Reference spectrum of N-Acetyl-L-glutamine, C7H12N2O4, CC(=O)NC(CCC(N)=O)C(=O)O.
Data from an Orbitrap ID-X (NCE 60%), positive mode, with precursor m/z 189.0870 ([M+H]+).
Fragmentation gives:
84.044/100
56.049/12
43.018/6
41.039/4
130.050/3
83.060/2
